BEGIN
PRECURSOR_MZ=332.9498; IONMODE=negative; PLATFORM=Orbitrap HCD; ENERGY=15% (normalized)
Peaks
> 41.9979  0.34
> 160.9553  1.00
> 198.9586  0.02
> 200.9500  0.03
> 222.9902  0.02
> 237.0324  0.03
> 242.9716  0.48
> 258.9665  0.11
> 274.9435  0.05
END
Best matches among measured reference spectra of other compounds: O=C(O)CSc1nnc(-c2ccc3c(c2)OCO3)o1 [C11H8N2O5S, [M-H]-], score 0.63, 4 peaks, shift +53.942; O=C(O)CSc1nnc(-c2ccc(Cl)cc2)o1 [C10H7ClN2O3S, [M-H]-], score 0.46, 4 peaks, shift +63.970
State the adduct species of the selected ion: [M-H]-
Possible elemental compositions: C9H4ClFN4O5S (-1.3 ppm), C11H8Cl2N2O4S (-3.3 ppm), C8H7ClF3N2O3PS (+4.5 ppm); 43 CHNOPSFCl formulas within 5 ppm
Elemental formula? C11H8Cl2N2O4S
Any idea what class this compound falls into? Benzenoids > Benzene and substituted derivatives > Halobenzenes
Write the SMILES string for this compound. O=C(O)CSc1nnc(COc2ccc(Cl)cc2Cl)o1
